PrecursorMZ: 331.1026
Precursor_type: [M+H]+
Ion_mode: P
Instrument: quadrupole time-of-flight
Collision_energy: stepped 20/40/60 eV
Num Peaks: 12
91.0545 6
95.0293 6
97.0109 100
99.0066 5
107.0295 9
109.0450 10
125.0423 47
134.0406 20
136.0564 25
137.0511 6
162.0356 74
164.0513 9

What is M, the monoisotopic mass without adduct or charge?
330.0951
Formula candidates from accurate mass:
C16H15FN4OS (+0.8 ppm), C15H20ClFN2OS (-4.7 ppm), C11H21F2N2O3PS (-7.7 ppm); 73 CHNOPSFCl formulas within 10 ppm
Give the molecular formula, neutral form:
C16H15FN4OS
Key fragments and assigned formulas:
125.0423 C7H9S+; 109.0450 C7H6F+; 97.0109 C5H5S+; 95.0293 C6H4F+
Are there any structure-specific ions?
109.0450 = fluorobenzyl
Top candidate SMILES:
c1(C(=O)NCC(C)c2ccsc2)cn(-c2ccc(F)cc2)nn1
